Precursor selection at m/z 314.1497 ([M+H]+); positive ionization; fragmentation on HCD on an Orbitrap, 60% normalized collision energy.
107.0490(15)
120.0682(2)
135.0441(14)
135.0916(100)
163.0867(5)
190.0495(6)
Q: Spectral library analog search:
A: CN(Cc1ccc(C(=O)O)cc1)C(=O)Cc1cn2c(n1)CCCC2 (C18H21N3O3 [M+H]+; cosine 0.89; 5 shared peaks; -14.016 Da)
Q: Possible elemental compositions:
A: C15H21F2N3S (0.0 ppm), C17H19N3O3 (-0.7 ppm), C9H21ClFN7O2 (-1.6 ppm), C12H22F3N3OS (-3.7 ppm), C14H20FN3O4 (-4.3 ppm); 18 CHNOPSFCl formulas within 5 ppm
Q: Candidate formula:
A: C17H19N3O3
Q: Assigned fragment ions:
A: 190.0495 C10H8NO3+; 163.0867 C9H11N2O+; 135.0916 C8H11N2+; 135.0441 C8H7O2+; 107.0490 C7H7O+
Q: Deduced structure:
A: C(NC(=O)Cc1cn2c(n1)CCCC2)c1ccc(C(=O)O)cc1
